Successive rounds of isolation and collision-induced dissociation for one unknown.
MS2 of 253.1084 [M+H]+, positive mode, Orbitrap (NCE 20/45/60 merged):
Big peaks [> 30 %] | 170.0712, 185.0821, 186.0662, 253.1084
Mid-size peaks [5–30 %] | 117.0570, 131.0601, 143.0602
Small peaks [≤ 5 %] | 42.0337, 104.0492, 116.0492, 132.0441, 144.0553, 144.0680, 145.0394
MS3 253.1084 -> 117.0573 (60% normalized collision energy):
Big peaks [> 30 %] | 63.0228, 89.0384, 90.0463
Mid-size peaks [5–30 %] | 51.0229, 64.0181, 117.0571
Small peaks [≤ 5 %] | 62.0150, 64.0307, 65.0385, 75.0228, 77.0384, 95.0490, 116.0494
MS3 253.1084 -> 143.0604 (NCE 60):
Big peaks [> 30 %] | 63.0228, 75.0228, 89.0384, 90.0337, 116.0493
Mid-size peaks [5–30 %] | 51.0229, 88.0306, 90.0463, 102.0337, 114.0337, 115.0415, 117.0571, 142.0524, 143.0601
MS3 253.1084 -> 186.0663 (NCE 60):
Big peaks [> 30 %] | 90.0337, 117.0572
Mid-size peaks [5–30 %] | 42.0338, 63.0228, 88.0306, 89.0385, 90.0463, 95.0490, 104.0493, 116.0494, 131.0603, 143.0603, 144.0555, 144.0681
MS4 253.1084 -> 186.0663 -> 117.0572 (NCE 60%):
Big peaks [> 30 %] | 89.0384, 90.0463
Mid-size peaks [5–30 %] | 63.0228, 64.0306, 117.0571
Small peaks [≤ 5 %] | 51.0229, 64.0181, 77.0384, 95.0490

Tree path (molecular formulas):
C14H13N4O+ -(C5H6N2O)-> C9H7N2+
Formula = C14H12N4O
Smiles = c1cc(-c2noc(C3CC3)n2)cc(-n2ccnc2)c1
